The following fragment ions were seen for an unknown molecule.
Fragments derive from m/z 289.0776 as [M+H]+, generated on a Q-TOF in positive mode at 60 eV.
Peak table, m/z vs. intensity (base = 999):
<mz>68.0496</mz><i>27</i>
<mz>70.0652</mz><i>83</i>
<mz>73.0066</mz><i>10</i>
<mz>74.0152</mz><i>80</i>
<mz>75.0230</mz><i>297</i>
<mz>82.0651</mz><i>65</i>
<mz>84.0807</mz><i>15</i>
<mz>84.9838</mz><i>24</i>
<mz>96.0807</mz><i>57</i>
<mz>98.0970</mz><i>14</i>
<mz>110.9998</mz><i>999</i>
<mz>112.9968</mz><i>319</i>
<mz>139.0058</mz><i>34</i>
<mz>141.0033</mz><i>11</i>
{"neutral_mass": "288.0699", "fragments": "110.9998 C6H4Cl+, 82.0651 C5H8N+, 75.0230 C6H3+, 74.0152 C6H2+, 70.0652 C4H8N+", "formula": "C12H17ClN2O2S", "rdbe": "5", "groups": "secondary amine, sulfonamide, benzene ring, pyrrolidine, aryl chloride", "smiles": "CNCC1CCCN1S(=O)(=O)c1cccc(Cl)c1"}
